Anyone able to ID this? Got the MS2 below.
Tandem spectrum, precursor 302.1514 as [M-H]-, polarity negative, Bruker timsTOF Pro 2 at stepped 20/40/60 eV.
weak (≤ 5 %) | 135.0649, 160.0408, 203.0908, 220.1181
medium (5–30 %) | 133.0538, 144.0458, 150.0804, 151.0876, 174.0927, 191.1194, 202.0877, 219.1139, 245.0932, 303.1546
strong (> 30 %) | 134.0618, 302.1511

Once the [M-H]- adduct is accounted for, M = 302.1514 + 1.0073 = 303.1587 Da.
Against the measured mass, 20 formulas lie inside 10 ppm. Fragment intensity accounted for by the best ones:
C16H21N3O3 +1.3 ppm, 89%
C10H22N7O2P +4.7 ppm, 77%
C9H18FN9O2 +6.4 ppm, 77%
Selected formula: C16H21N3O3 (error +1.3 ppm, RDBE 8).
With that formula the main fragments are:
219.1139 C12H15N2O2-, loss of C4H5NO
202.0877 C12H12NO2-, loss of C4H8N2O
191.1194 C11H15N2O-, loss of C5H5NO2
174.0927 C11H12NO-, loss of C5H8N2O2
151.0876 C8H11N2O-, loss of C8H9NO2
150.0804 C8H10N2O-, loss of C8H10NO2
144.0458 C9H6NO-, loss of C7H14N2O2
134.0618 C8H8NO-, loss of C8H12N2O2
133.0538 C8H7NO-, loss of C8H13N2O2
Fragment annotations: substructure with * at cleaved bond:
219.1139 *NC(C)c1ccc2c(c1)OC(CC)C(=O)N2
202.0877 *C(C)c1ccc2c(c1)OC(CC)C(=O)N2
ID: C=CCNC(=O)NC(C)c1ccc2c(c1)OC(CC)C(=O)N2  FORMULA: C16H21N3O3
